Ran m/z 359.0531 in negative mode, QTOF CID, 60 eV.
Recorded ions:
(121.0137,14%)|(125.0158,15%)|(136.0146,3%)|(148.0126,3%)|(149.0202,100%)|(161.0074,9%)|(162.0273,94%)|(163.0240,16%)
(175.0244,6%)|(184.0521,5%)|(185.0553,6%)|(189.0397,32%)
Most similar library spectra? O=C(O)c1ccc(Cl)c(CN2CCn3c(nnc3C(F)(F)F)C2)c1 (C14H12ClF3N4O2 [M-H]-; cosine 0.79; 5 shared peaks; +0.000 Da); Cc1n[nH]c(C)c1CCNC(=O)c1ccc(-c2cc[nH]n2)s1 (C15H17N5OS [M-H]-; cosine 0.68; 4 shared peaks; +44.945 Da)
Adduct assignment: [M-H]-
Formula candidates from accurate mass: C14H12ClF3N4O2 (+0.8 ppm), C9H13Cl2F3N8 (+3.2 ppm), C18H17O4PS (+5.2 ppm), C11H12F4N2O7 (+6.4 ppm), C17H9ClN8 (-9.7 ppm); 145 CHNOPSFCl formulas within 10 ppm
What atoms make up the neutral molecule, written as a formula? C14H12ClF3N4O2
Give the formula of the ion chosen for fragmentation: C14H11ClF3N4O2-
Formula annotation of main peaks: 189.0397 C6H4F3N4-, 175.0244 C5H2F3N4-, 163.0240 C4H2F3N4-, 162.0273 C5H3F3N3-, 161.0074 C4F3N4-
Compute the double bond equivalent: 9
Top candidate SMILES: O=C(O)c1cccc(Cl)c1CN1CCn2c(nnc2C(F)(F)F)C1
